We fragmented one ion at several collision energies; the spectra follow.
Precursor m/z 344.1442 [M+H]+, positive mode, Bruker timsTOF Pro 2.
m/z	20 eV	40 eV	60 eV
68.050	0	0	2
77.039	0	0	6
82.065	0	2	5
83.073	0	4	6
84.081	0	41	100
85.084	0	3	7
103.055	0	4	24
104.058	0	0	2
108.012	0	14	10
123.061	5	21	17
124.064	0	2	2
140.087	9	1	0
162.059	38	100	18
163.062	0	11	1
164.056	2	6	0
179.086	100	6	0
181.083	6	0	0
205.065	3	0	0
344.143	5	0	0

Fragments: 162.059 C6H12NO2S+, 123.061 C8H8F+, 108.012 C2H6NO2S+, 103.055 C8H7+, 84.081 C5H10N+
Formula: C15H22FN3O3S
Smiles: CS(=O)(=O)N1CCCC(NC(=O)NCCc2ccc(F)cc2)C1
Name: 1-[2-(4-fluorophenyl)ethyl]-3-(1-methanesulfonylpiperidin-3-yl)urea
